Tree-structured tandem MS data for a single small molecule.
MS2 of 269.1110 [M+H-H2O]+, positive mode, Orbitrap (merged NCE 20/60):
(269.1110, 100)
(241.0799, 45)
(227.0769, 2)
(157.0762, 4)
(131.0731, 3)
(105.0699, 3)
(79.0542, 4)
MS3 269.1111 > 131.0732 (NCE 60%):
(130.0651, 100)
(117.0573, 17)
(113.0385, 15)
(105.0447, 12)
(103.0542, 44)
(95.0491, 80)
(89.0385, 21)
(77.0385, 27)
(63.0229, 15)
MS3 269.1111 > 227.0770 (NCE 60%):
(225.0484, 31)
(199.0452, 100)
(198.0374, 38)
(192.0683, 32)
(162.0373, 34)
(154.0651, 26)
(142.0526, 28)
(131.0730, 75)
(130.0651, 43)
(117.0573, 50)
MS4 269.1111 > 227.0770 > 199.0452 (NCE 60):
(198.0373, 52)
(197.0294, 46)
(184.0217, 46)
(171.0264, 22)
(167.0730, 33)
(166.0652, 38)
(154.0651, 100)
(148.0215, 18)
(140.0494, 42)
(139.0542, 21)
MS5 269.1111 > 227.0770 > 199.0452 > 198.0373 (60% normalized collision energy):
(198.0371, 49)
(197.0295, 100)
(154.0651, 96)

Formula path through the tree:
C16H17N2S+ -(C2H4N)-> C14H13NS+ -(C2H4)-> C12H9NS+ -(H)-> C12H8NS+
formula: C16H18N2OS
smiles: Cc1ccc(C(=O)Cn2c3c(sc2=N)CCCC3)cc1
name: pifithrin
